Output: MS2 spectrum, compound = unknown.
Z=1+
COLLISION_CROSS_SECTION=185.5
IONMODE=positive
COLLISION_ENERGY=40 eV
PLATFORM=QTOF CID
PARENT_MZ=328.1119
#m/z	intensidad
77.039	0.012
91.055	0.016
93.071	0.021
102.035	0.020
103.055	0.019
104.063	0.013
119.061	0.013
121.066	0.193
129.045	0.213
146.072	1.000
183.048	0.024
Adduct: [M+H]+
Neutral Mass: 327.1041
Formula: C17H17N3O2S
Groups: aniline nitrogen; benzene ring; pyrimidine
Smiles: CC(Nc1ncnc2ccccc12)c1ccc(S(C)(=O)=O)cc1
Name: N-[1-(4-methanesulfonylphenyl)ethyl]quinazolin-4-amine
